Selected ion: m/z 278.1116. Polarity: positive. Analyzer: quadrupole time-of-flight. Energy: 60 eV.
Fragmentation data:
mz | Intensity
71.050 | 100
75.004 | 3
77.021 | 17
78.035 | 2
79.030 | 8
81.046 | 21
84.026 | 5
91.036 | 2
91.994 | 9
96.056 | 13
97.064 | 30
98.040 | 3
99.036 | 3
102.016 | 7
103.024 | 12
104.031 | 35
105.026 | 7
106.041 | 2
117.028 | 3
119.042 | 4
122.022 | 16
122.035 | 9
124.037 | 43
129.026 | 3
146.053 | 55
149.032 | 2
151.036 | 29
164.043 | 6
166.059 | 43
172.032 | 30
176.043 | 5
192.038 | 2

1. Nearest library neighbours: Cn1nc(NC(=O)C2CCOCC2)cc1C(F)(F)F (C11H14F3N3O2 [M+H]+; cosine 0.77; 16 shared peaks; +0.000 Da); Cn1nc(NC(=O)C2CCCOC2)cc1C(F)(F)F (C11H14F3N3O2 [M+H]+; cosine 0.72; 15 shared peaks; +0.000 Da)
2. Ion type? [M+H]+
3. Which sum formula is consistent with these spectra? C11H14F3N3O2
4. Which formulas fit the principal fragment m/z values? 176.043 C6H5F3N3+, 166.059 C5H7F3N3+, 164.043 C5H5F3N3+, 146.053 C5H6F2N3+, 122.035 C5H4N3O+, 97.064 C6H9O+, 79.030 C4H3N2+, 71.050 C4H7O+
5. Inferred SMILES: Cn1nc(NC(=O)CC2CCCO2)cc1C(F)(F)F
